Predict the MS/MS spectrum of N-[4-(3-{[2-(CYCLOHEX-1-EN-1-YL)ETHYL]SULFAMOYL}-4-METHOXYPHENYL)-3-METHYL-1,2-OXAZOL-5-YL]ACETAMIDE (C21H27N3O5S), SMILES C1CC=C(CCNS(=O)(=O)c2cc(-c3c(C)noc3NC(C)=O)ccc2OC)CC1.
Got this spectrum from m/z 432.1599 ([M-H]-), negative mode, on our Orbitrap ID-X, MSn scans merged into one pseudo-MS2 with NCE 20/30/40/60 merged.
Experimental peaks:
Dominant (above 30% of base peak): 41.9983, 108.0215, 130.0661, 155.9883, 188.0589, 194.0278, 305.0961, 315.1169, 347.1431, 390.1491, 432.1594 | Intermediate (5-30%): 63.9623, 64.9701, 92.0268, 118.0300, 144.0454, 145.0532, 156.9961, 201.0305, 375.1255
